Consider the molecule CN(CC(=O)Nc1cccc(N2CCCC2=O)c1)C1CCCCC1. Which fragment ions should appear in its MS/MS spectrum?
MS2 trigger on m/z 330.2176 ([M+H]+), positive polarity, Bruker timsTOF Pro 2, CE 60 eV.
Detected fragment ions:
m/z intensity annotation
83.087 52 C6H11+
92.051 116 C6H6N+
108.069 44 C6H8N2+
109.077 56 C6H9N2+
121.077 175 C7H9N2+
126.129 33 C8H16N+
132.082 29 C9H10N+
142.066 36 C10H8N+
143.074 23 C10H9N+
159.093 205 C10H11N2+
160.076 92 C10H10NO+
177.103 999 C10H13N2O+
Collision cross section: 180.9
